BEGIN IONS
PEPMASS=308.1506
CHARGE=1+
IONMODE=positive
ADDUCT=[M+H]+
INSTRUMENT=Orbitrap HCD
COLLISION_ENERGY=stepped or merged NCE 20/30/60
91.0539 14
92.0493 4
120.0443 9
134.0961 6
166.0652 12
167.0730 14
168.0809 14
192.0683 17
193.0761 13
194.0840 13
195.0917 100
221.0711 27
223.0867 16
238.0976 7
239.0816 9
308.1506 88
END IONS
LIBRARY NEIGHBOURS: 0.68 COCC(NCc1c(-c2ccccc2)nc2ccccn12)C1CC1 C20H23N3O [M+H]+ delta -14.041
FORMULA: C17H17N5O
PRECURSOR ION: C17H18N5O+
SMILES: CC(C)NC(=O)c1nnn(-c2ccccc2)c1-c1cccnc1
NAME: 1-PHENYL-N-(PROPAN-2-YL)-5-(PYRIDIN-3-YL)-1H-1,2,3-TRIAZOLE-4-CARBOXAMIDE
